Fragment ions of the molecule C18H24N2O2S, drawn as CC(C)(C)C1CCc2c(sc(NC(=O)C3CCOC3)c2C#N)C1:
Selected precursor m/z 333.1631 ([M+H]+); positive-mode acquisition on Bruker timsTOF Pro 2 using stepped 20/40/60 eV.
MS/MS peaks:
99.045 (53, C5H7O2+), 151.033 (5, C7H7N2S+), 235.127 (100, C13H19N2S+), 247.128 (6, C14H19N2S+), 285.143 (17, C17H21N2S+), 315.154 (21, C18H23N2OS+), 333.164 (33, C18H25N2O2S+)
Collision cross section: 192.1
